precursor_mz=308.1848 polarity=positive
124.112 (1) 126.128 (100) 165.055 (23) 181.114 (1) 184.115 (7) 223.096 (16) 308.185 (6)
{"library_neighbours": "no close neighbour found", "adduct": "[M+H]+", "neutral_mass": "307.1784", "candidate_formulas": "C11H26N5O3P (+0.6 ppm), C15H27F2NOS (-2.0 ppm), C17H25NO4 (-2.7 ppm); 7 CHNOPSFCl formulas within 5 ppm", "formula": "C17H25NO4", "precursor_ion": "C17H26NO4+", "groups": "ester; methoxy; tertiary amine; benzene ring; piperidine", "smiles": "COc1ccc(C(=O)OC(C)CN2CCCCC2)cc1OC", "name": "1-methyl-2-(1-piperidinyl)ethyl 3,4-dimethoxybenzoate", "instrument": "Orbitrap ID-X", "collision_energy": "30% (normalized)"}
